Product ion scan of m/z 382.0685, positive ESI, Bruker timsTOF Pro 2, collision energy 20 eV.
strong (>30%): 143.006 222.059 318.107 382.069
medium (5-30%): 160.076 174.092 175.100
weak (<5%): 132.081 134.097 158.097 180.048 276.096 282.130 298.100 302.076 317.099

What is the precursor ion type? [M+H]+. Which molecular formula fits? C18H17ClFNO3S. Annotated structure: O=C(CS(=O)(=O)Cc1c(F)cccc1Cl)N1CCc2ccccc2C1.
